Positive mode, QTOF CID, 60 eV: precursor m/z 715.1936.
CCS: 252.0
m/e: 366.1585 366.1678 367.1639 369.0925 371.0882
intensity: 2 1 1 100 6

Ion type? [2M+Na]+. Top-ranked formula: C14H22N2O4S2.
